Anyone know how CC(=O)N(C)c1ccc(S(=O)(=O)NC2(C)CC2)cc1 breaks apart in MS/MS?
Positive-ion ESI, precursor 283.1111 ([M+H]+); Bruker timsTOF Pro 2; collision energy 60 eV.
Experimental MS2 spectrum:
mz,intensity
106.066,999
77.038,149
122.060,118
149.084,92
79.054,88
94.065,61
78.046,46
134.060,37
92.049,26
148.076,23
CCS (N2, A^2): 170.9
